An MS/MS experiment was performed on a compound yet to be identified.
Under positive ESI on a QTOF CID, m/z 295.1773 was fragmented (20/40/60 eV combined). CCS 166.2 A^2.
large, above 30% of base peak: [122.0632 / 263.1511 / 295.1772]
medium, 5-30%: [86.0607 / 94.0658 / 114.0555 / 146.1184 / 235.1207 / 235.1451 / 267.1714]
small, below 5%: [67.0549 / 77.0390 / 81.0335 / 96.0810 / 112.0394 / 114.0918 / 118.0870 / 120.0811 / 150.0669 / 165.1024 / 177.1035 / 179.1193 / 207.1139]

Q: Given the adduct [M+H]+, what is the neutral mass? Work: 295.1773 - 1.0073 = 294.1700 Da.
14 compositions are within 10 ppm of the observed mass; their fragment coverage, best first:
C14H22N4O3 +2.8 ppm, 86%
C14H30O2S2 +4.4 ppm, 38%
C8H23N8O2P +6.3 ppm, 36%
C14H22N4O3 explains m/z 94.0658 as C6H8N+, a fragment for which C14H30O2S2 has no subformula.
Formula C14H22N4O3 matches the most product ion signal (+2.8 ppm, 6 rings plus double bonds).
Product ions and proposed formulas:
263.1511 C13H19N4O2+, loss of methanol (CH4O)
235.1207 C11H15N4O2+, loss of C3H8O
150.0669 C7H8N3O+, loss of C7H15NO2
146.1184 C7H16NO2+, loss of C7H7N3O
114.0918 C6H12NO+, loss of C8H11N3O2
114.0555 C5H8NO2+, loss of C9H15N3O
94.0658 C6H8N+, loss of C8H15N3O3
86.0607 C4H8NO+, loss of C10H15N3O2
Cleaved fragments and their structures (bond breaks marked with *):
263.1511 *CCC1COCCN1C(=O)C1CCCc2[nH]nnc21
235.1207 *C1COCCN1C(=O)C1CCCc2[nH]nnc21
150.0669 *C(=O)C1CCCc2[nH]nnc21
146.1184 *N1CCOCC1CCOC
Compound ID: 4-[3-(2-methoxyethyl)morpholine-4-carbonyl]-4,5,6,7-tetrahydro-1H-1,2,3-benzotriazole; molecular formula C14H22N4O3; SMILES COCCC1COCCN1C(=O)C1CCCc2[nH]nnc21
